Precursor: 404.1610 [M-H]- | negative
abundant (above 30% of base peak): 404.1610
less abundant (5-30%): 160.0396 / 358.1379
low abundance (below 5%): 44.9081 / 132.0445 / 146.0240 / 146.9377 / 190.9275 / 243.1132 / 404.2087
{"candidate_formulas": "C23H23N3O4 (-1.4 ppm), C14H31NO10S (+3.5 ppm), C21H22F3N3O2 (+4.6 ppm); 60 CHNOPSFCl formulas within 5 ppm", "formula": "C23H23N3O4", "fragments": "243.1132 C14H15N2O2-, 160.0396 C9H6NO2-, 146.0240 C8H4NO2-", "rdbe": "14", "smiles": "N(C(=O)CN1C(=O)c2ccccc2C1=O)c1ccc2c(c1)CCC(=O)N2CC(C)C", "instrument": "Orbitrap ID-X", "collision_energy": "NCE 20%"}
